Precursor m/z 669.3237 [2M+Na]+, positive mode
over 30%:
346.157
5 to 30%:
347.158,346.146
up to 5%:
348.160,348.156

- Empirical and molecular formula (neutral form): C16H25N3O2S
- Instrument: Bruker timsTOF Pro 2
- CE: 40 eV
- Collision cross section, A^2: 253.3
